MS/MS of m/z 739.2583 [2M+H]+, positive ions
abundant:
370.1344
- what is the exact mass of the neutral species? 369.1259
- Provide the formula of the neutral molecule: C18H19N5O2S
- What's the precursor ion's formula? C36H39N10O4S2+
- MS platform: Bruker timsTOF Pro 2
- CE: 20 eV
- CCS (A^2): 265.6
